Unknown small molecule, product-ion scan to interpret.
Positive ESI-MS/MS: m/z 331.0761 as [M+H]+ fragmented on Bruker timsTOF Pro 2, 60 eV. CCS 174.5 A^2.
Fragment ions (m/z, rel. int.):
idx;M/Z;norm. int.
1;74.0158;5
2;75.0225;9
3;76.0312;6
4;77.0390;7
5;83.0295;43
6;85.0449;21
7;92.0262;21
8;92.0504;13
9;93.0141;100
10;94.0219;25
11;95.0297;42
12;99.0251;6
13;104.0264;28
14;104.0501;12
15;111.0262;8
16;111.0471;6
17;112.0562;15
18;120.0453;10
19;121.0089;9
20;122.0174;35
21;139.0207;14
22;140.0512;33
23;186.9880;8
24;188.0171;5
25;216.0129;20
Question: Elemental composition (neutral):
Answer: C13H15FN2O5S
Question: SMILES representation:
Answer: CNS(=O)(=O)c1cc(C(=O)N2CCC(C(=O)O)C2)ccc1F
